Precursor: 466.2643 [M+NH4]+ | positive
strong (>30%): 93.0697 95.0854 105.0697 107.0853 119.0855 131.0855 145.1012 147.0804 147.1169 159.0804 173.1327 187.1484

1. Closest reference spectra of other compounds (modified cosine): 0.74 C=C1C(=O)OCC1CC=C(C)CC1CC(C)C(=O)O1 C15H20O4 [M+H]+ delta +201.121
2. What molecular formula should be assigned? C21H36O10
3. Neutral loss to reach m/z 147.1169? C10H25NO10
4. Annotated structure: CC(C)(OC1OC(CO)C(O)C(O)C1O)C1CCC(O)(CO)C2CC(=O)C(C)(O)C2C1
5. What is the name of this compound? Atractyloside A
6. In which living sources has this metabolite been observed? Atractylodes lancea, Atractylodes japonica, Atractylodes macrocephala
7. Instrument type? Orbitrap ID-X
8. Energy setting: NCE 60%
